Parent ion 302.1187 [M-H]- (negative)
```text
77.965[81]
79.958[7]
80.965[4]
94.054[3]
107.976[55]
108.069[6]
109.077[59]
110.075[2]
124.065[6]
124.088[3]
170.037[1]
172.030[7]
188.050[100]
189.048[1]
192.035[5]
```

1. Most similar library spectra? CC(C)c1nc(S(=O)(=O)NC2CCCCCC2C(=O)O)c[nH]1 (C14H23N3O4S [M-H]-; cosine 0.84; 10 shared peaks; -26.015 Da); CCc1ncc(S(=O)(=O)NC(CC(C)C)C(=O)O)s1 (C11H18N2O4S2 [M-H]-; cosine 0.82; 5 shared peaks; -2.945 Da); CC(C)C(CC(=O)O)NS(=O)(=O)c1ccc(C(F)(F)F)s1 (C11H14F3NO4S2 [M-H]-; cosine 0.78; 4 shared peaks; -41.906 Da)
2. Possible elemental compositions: C12H21N3O4S (+2.3 ppm), C13H14FN7O (+5.2 ppm), C12H24ClF2NOS (+8.1 ppm), C18H16F3N (+8.2 ppm), C16H13N7 (+9.0 ppm); 38 CHNOPSFCl formulas within 10 ppm
3. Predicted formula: C12H21N3O4S
4. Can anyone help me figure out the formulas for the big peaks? 188.050 C6H10N3O2S-, 172.030 C6H8N2O2S-, 109.077 C6H9N2-, 79.958 O3S-, 77.965 NO2S-
5. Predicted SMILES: CC(C)c1nc(S(=O)(=O)NCC(C(=O)O)C(C)C)c[nH]1
6. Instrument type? Bruker timsTOF Pro 2
7. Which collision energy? 40 eV
8. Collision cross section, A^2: 165.3
